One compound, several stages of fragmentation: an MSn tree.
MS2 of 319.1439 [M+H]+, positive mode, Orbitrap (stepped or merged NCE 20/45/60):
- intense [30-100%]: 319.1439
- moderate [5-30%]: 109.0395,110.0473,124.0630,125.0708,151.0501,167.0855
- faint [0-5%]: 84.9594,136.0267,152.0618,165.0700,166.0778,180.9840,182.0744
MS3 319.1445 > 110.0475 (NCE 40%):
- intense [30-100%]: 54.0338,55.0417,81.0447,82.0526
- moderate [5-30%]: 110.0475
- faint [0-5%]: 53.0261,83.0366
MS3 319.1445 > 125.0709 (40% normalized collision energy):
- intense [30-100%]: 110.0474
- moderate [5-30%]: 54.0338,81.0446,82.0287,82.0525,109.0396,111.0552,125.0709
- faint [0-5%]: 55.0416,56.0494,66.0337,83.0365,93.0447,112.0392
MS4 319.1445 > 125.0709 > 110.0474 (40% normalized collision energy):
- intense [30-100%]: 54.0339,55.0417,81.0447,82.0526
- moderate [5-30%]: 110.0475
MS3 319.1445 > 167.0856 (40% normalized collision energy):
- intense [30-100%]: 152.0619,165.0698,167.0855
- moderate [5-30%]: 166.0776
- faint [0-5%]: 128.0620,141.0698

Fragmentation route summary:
C20H19N2O2+ -(C15H13O)-> C5H6N2O+
C20H19N2O2+ -(C14H10O)-> C6H9N2O+ -(CH3)-> C5H6N2O+
C20H19N2O2+ -(C7H8N2O2)-> C13H11+
Question: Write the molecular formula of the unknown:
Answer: C20H18N2O2
Question: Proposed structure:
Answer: c1ccccc1C(C(=O)Nc1ccc(OC)nc1)c1ccccc1
